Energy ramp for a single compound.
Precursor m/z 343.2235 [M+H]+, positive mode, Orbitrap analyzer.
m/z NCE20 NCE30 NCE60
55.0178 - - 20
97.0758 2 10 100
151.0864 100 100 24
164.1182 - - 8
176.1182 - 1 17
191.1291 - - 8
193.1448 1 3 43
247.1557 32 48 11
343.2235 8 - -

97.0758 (C5H9N2+) becomes the base peak at high energy, while 151.0864 (C8H11N2O+) holds that role at low energy.
Which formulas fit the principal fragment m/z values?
247.1557 C13H19N4O+; 193.1448 C10H17N4+; 176.1182 C10H14N3+; 151.0864 C8H11N2O+; 97.0758 C5H9N2+; 55.0178 C3H3O+
Suggest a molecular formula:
C18H26N6O
Deduced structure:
Cc1cc(C)n(CCC(=O)N2CCCC(c3n[nH]c(C4CC4)n3)C2)n1
Which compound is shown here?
1-[3-(5-CYCLOPROPYL-4H-1,2,4-TRIAZOL-3-YL)PIPERIDIN-1-YL]-3-(3,5-DIMETHYL-1H-PYRAZOL-1-YL)PROPAN-1-ONE
